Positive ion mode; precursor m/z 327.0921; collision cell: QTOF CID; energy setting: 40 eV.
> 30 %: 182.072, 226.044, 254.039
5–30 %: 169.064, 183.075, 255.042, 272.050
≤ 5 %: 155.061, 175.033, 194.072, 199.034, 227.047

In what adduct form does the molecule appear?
[M+H]+
So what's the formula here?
C16H14N4O2S
SMILES:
O=C(c1csc(-c2cnn(-c3ccccc3)c2)n1)N1CC(O)C1
